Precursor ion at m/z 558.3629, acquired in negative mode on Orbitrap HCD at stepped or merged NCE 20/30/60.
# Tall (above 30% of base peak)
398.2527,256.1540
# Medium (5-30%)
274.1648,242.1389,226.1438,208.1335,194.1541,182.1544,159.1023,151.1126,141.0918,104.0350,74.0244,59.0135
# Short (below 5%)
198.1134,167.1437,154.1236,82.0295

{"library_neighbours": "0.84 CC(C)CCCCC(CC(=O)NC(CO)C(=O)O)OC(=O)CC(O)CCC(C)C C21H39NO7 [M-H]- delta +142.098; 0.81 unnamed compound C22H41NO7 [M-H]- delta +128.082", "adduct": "[M-H]-", "formula": "C29H53NO9", "smiles": "OC(CCC(C)C)CC(=O)OC(CCC(C)C)CC(=O)OC(CCCCC(C)C)CC(=O)NC(CO)C(=O)O"}
